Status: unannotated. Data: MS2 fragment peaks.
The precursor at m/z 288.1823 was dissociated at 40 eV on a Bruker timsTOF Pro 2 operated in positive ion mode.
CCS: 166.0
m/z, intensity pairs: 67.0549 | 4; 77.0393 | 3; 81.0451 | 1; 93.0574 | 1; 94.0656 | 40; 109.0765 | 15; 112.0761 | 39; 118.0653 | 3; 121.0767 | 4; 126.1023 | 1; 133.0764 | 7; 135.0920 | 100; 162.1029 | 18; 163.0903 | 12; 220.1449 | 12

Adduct [M+H]+ -> M = 288.1823 - 1.0073 = 287.1750 Da
Tolerance 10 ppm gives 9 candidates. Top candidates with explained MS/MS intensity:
C7H23ClFN9 +0.4 ppm, 39%
C15H21N5O +1.4 ppm, 96%
C12H22FN5O2 -2.5 ppm, 80%
C13H26N3O2P -4.3 ppm, 80%
C14H26ClN3O -4.9 ppm, 39%
Note: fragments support C15H21N5O best. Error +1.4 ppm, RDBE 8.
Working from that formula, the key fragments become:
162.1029 C9H12N3+, loss of C6H10N2O
135.0920 C8H11N2+, loss of C7H11N3O
112.0761 C6H10NO+, loss of C9H12N4
109.0765 C6H9N2+, loss of C9H13N3O
94.0656 C6H8N+, loss of C9H14N4O
Thus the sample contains 2-methyl-N-[1-(1H-pyrazol-1-yl)propan-2-yl]-4,5,6,7-tetrahydro-1H-1,3-benzodiazole-5-carboxamide (C15H21N5O), drawn as Cc1nc2c([nH]1)CCC(C(=O)NC(C)Cn1cccn1)C2.
